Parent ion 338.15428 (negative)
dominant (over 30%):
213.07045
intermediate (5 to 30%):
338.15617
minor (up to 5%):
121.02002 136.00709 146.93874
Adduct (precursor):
[M-H]-
Exact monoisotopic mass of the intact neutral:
339.1617
Formula:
C16H25N3O3S
SMILES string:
CC(C)NS(=O)(=O)c1ccc(NC(=O)NC2CCCCC2)cc1
Instrument:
Orbitrap ID-X
Collision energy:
NCE 30
